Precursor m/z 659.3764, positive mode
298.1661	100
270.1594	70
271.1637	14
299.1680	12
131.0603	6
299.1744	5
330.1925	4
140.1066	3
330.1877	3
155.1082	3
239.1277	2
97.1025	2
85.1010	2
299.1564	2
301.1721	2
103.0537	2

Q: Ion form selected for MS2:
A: [2M+H]+
Q: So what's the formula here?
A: C17H23N5O2
Q: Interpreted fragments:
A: 330.1925 C17H24N5O2+, 298.1661 C16H20N5O+, 140.1066 C8H14NO+
Q: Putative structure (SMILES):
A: n1nn[nH]c1-c1ccc(CNC(=O)CC2CCC(OC)CC2)cc1
Q: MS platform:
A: Bruker timsTOF Pro 2
Q: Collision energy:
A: 40 eV
Q: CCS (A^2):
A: 252.4
